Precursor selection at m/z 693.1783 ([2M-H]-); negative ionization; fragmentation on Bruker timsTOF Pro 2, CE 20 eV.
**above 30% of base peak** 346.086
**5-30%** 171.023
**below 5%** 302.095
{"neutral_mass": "347.0940", "formula": "C16H17N3O4S", "fragments": "171.023 C6H7N2O2S-", "rdbe": "10", "smiles": "c1cccc2c1N(S(=O)(=O)c1cnc3n1CCC3)CCC2C(=O)O"}
